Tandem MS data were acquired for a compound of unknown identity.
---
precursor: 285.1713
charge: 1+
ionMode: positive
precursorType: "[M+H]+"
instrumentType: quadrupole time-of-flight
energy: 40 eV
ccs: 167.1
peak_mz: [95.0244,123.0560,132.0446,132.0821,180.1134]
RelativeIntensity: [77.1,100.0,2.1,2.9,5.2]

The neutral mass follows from [M+H]+ as 285.1713 - 1.0073 = 284.1640 Da.
Accurate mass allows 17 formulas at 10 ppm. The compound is C16H20N4O (+1.1 ppm, 9 rings plus double bonds).
Interpretation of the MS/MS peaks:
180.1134 C9H14N3O+, loss of C7H7N
123.0560 C6H7N2O+, loss of C10H14N2
95.0244 C4H3N2O+, loss of C12H18N2
Fragments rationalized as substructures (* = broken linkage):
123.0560 *C(=O)c1cnn(CC)c1
95.0244 *C(=O)c1cnn(*)c1
All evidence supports C16H20N4O with the connectivity CCn1cc(C(=O)N2CCN(C)Cc3ccccc32)cn1.
